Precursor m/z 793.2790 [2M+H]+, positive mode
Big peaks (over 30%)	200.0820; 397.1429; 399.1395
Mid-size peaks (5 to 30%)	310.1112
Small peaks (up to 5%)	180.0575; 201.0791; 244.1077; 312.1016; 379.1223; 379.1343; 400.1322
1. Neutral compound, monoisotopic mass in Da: 396.1353
2. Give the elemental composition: C21H21ClN4O2
3. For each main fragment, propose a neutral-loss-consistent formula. 397.1429 C21H22ClN4O2+; 200.0820 C11H10N3O+
4. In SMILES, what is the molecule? CCc1nc(-c2ccc(C(=O)N3CCOC(c4ccccc4Cl)C3)cc2)n[nH]1
5. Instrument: Bruker timsTOF Pro 2
6. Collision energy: 60 eV
7. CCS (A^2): 286.1
